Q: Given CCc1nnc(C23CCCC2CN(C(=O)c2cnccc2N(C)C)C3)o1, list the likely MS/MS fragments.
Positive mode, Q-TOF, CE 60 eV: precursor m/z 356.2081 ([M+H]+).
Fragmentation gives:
78.0349 / 0.12 C5H4N+
80.0501 / 0.05 C5H6N+
92.0503 / 0.14 C6H6N+
93.0453 / 0.05 C5H5N2+
93.0576 / 0.06
94.0660 / 0.29
104.0504 / 0.02 C7H6N+
105.0452 / 0.05 C6H5N2+
106.0549 / 0.10 C6H6N2+
119.0611 / 0.10 C7H7N2+
121.0766 / 0.75 C7H9N2+
133.0767 / 0.13 C8H9N2+
149.0717 / 1.00 C8H9N2O+
151.0874 / 0.08 C8H11N2O+
CCS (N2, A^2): 187.7
